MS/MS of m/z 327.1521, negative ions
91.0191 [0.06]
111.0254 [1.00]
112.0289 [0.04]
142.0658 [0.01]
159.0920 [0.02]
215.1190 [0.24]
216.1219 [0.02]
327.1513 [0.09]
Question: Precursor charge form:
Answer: [M-H]-
Question: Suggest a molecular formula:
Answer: C19H21FN2O2
Question: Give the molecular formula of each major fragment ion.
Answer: 215.1190 C13H15N2O-; 111.0254 C6H4FO-; 91.0191 C6H3O-
Question: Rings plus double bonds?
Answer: 10
Question: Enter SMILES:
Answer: C(Cc1c[nH]c2ccccc12)NCC(O)COc1ccc(F)cc1
Question: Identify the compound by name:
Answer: 1-(4-fluorophenoxy)-3-{[2-(1H-indol-3-yl)ethyl]amino}propan-2-ol
Question: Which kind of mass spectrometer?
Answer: Bruker timsTOF Pro 2
Question: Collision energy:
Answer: 20/40/60 eV combined
Question: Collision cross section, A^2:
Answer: 173.6
